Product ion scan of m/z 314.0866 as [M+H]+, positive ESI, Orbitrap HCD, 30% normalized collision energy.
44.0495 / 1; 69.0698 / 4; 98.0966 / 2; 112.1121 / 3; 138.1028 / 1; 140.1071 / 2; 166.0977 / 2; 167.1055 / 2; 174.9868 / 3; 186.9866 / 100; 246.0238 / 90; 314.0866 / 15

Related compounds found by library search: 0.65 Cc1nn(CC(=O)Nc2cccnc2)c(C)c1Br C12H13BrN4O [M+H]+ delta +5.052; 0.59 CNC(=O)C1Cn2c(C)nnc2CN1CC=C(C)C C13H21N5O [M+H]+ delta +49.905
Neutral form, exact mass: 313.0790
What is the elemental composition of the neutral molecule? C13H20BrN3O
Fragment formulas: 246.0238 C8H13BrN3O+; 186.9866 C6H8BrN2+; 174.9868 C5H8BrN2+; 112.1121 C7H14N+; 69.0698 C5H9+
RDBE: 5
Structure, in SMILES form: C(C(=O)N(C)C1CCCC1)n1nc(C)c(Br)c1C
